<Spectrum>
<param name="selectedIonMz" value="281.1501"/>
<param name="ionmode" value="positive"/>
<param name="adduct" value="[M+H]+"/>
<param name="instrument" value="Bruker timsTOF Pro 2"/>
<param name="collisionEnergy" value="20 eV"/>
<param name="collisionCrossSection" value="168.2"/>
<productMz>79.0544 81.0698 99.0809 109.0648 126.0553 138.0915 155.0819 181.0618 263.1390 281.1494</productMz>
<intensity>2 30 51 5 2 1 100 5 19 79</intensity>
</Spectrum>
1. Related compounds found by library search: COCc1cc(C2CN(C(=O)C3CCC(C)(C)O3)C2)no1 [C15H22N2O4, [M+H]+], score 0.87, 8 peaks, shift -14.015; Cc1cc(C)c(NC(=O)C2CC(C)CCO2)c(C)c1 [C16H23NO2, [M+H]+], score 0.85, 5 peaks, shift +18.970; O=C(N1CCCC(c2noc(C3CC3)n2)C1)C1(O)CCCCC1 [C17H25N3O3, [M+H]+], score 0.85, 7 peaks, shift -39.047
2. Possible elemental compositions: C14H26ClFS (+0.2 ppm), C14H20N2O4 (+1.8 ppm), C12H25FN2S2 (-5.3 ppm), C8H21N6O3P (+5.5 ppm); 18 CHNOPSFCl formulas within 10 ppm
3. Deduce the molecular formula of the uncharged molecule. C14H20N2O4
4. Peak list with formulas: 263.1390 C14H19N2O3+; 181.0618 C8H9N2O3+; 155.0819 C7H11N2O2+; 109.0648 C7H9O+; 99.0809 C6H11O+; 81.0698 C6H9+
5. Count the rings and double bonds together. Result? 6
6. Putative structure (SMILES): C1(c2cc(CO)on2)CN(C(=O)C2CCC(C)(C)O2)C1
